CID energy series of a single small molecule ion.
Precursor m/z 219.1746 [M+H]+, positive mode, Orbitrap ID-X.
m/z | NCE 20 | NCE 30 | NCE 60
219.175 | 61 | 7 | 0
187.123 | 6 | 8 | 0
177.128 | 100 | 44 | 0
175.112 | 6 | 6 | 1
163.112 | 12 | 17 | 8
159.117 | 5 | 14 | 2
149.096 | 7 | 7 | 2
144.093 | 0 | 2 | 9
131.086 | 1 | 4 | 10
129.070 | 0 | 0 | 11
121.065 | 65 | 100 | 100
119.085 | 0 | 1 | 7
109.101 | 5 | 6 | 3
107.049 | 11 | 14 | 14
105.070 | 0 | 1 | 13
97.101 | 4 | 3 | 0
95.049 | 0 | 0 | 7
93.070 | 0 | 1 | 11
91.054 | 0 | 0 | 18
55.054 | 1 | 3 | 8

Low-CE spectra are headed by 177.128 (C12H17O+); high-CE spectra are headed by 121.065 (C8H9O+).
fragments: 177.128 C12H17O+, 163.112 C11H15O+, 159.117 C12H15+, 129.070 C10H9+, 121.065 C8H9O+, 107.049 C7H7O+, 105.070 C8H9+, 93.070 C7H9+
formula: C15H22O
class: Sesquiterpenoids
smiles: CC1CCCC2=CC(=O)C3C(C3(C)C)C21C
name: Aristolone
reported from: Laurencia similis, Cyperus rotundus and others
